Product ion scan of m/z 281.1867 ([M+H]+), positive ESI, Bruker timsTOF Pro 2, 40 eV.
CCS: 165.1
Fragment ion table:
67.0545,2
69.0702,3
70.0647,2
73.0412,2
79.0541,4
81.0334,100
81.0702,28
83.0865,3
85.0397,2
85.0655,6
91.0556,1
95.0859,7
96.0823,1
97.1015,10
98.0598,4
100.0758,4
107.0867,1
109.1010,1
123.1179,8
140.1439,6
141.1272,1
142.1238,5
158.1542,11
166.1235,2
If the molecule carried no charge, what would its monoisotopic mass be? 280.1787
Ion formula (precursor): C15H25N2O3+
Label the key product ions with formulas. 158.1542 C9H20NO+, 81.0702 C6H9+, 81.0334 C5H5O+
Write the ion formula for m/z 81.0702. C6H9+
Interpret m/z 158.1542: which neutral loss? C6H5NO2
Composition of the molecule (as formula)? C15H24N2O3
What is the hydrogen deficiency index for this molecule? 5
Which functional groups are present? urea; furan
Proposed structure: CC(C)(C)C1OCCC1CNC(=O)NCc1ccco1
